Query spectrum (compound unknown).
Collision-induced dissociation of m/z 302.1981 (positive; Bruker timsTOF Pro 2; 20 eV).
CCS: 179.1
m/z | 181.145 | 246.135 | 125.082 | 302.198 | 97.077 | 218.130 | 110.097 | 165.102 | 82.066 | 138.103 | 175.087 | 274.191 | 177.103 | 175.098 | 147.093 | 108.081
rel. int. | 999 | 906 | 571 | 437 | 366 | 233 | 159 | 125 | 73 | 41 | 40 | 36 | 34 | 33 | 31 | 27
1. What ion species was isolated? [M+H]+
2. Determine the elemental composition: C16H23N5O
3. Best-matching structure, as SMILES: CN(CC(=O)Nc1ccccc1)Cc1cn(C(C)(C)C)nn1
